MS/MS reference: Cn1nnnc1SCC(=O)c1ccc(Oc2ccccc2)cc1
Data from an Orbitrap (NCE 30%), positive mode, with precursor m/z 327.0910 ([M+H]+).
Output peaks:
44.979,0.10 <CHS+>
56.013,0.43
83.035,0.16 <C2H3N4+>
149.005,0.20 <C8H5OS+>
150.013,0.17 <C8H6OS+>
157.018,0.17 <C4H5N4OS+>
171.080,0.17 <C12H11O+>
181.065,0.54 <C13H9O+>
182.073,0.44 <C13H10O+>
183.081,0.67 <C13H11O+>
196.076,0.06
197.060,0.43 <C13H9O2+>
201.037,0.33
210.092,0.17
211.076,0.09 <C14H11O2+>
213.037,0.09 <C13H9OS+>
215.053,1.00 <C13H11OS+>
243.048,0.18 <C14H11O2S+>
270.059,0.15
327.091,0.06 <C16H15N4O2S+>
